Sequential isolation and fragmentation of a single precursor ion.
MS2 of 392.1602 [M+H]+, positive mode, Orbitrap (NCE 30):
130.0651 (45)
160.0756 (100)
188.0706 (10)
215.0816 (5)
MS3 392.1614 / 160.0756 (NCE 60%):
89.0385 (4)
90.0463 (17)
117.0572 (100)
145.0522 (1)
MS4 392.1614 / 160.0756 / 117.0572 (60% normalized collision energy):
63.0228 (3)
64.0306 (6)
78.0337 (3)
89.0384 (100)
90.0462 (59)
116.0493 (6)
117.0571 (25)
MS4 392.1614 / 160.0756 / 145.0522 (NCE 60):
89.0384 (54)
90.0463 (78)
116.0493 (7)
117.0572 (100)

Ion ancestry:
C22H22N3O4+, minus C12H12N2O3 gives C10H10NO+, minus C2H3O gives C8H7N+
C22H22N3O4+, minus C12H12N2O3 gives C10H10NO+, minus CH3 gives C9H7NO+
{"formula": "C22H21N3O4", "smiles": "c12ccccc1[nH]cc2CC(NC(=O)Cn1ccc2cc(OC)ccc21)C(=O)O"}
